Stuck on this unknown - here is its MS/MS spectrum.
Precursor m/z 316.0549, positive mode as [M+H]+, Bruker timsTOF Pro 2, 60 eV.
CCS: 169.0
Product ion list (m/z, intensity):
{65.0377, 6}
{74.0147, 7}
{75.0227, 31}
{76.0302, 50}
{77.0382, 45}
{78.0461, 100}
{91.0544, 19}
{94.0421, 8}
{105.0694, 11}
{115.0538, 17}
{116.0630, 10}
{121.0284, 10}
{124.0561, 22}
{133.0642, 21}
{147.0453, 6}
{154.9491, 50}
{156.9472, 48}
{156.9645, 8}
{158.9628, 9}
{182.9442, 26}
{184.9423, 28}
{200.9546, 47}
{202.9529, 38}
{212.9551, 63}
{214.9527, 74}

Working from [M+H]+: M = 316.0549 - 1.0073 = 315.0476 Da.
Allowing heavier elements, C13H18BrNO3 fits at +2.0 ppm (RDBE 5).
Annotated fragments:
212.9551 C8H6BrO2+, loss of C5H13NO
200.9546 C7H6BrO2+, loss of C6H13NO
182.9442 C7H4BrO+, loss of C6H15NO2
154.9491 C6H4Br+, loss of C7H15NO3
133.0642 C9H9O+, loss of C4H10BrNO2
91.0544 C7H7+, loss of C6H12BrNO3; benzyl/tropylium
77.0382 C6H5+, loss of C7H14BrNO3; phenyl
The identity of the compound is C1CCOc2c(Br)cc(CNC(C)CO)cc2O1, formula C13H18BrNO3.
